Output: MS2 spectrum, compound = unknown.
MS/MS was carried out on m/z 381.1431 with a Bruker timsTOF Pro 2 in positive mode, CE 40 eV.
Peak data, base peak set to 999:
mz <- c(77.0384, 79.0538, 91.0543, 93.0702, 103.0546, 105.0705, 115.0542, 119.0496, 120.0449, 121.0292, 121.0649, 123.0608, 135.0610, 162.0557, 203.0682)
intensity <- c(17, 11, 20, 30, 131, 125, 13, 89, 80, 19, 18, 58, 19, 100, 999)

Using [M+H]+, the arithmetic 381.1431 - 1.0073 gives 380.1358 Da for M.
Neutral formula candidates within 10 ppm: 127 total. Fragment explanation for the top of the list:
C16H20F4N2O4 -0.3 ppm, 100%
C14H17FN8O4 +0.4 ppm, 100%
C19H19F3N2O3 +2.8 ppm, 100%
No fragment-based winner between C19H19F3N2O3 and C16H20F4N2O4; C19H19F3N2O3 is assigned (+2.8 ppm, RDBE 10).
Interpretation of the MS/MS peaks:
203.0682 C10H10F3O+, loss of C9H10N2O2
120.0449 C7H6NO+, loss of C12H14F3NO2
119.0496 C8H7O+, loss of C11H13F3N2O2
103.0546 C8H7+, loss of C11H13F3N2O3
93.0702 C7H9+, loss of C12H11F3N2O3
Cleaved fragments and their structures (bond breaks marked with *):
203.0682 *Cc1ccc(COCC(F)(F)F)cc1
103.0546 *Cc1ccc(C*)cc1
Record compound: 4-acetamido-N-({4-[(2,2,2-trifluoroethoxy)methyl]phenyl}methyl)benzamide [C19H19F3N2O3] CC(=O)Nc1ccc(C(=O)NCc2ccc(COCC(F)(F)F)cc2)cc1
